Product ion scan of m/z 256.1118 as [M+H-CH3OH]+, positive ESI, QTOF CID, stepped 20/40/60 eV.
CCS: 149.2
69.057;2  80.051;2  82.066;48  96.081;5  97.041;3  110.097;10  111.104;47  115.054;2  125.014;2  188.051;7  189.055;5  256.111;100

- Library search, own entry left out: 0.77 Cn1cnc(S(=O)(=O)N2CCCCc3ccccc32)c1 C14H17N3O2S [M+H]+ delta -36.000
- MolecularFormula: C12H21N3O3S
- Suggested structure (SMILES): COCC1CCCN(S(=O)(=O)c2ccnn2C)CC1
